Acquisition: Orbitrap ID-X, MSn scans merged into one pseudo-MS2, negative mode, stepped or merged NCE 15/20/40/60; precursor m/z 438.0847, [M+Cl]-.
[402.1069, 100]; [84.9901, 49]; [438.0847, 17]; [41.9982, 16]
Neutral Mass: 403.1144
Candidate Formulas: C20H16F3N3O3 (+2.3 ppm), C16H15F2N9S (+3.4 ppm), C17H20ClF6NO (+3.8 ppm); 86 CHNOPSFCl formulas within 5 ppm
Formula: C20H16F3N3O3
Fragments: 402.1069 C20H15F3N3O3-; 84.9901 CF3O-; 41.9982 CNO-
Smiles: O=C1NCCN(C(=O)c2ccc3cc[nH]c3c2)C1c1ccc(OC(F)(F)F)cc1
